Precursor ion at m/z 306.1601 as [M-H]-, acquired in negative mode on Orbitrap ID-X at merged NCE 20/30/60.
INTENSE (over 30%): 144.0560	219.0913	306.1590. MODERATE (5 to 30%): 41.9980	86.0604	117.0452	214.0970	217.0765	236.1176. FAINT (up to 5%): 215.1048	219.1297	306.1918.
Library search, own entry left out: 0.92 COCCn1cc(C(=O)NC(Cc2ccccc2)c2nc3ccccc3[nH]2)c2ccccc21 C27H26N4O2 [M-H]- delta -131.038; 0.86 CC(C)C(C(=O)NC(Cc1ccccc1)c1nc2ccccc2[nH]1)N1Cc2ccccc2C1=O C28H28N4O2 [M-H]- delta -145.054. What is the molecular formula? C19H21N3O. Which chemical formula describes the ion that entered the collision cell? C19H20N3O-. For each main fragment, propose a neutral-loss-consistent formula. 219.0913 C15H11N2-; 144.0560 C8H6N3-; 117.0452 C7H5N2-; 86.0604 C4H8NO-; 41.9980 CNO-. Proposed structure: CC(C)C(=O)NC(Cc1ccccc1)c1nc2ccccc2[nH]1. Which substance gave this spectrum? N-[1-(1H-benzimidazol-2-yl)-2-phenylethyl]-2-methylpropanamide.
